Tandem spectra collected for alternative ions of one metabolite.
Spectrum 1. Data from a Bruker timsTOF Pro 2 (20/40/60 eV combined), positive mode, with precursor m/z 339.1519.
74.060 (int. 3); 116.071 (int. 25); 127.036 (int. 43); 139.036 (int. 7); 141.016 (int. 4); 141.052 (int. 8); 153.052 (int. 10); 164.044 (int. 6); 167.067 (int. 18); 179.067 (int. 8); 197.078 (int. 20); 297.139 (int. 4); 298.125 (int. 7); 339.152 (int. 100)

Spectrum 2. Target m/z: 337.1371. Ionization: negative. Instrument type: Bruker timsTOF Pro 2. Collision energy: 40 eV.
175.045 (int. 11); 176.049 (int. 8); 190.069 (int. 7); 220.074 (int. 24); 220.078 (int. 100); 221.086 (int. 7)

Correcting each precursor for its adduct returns 338.1446 from 339.1519 as [M+H]+, 338.1444 from 337.1371 as [M-H]-.
Formula	C17H20F2N2O3
Fragments	from the [M-H]- precursor, 221.086 C12H12FNO2-; 220.078 C12H11FNO2-
Name	N-(1-acetylazetidin-3-yl)-4-(2,4-difluorophenyl)oxane-4-carboxamide
Smiles	CC(=O)N1CC(NC(=O)C2(c3ccc(F)cc3F)CCOCC2)C1
